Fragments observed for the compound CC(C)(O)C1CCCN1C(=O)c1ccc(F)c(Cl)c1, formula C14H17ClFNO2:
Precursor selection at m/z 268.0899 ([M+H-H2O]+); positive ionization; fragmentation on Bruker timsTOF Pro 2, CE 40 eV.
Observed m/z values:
30-100%: 128.9909 [C6H3ClF+], 156.9860 [C7H3ClFO+] | 5-30%: 167.0857, 178.0777, 179.0855 | 0-5%: 108.9845 [C6H2Cl+], 165.0701
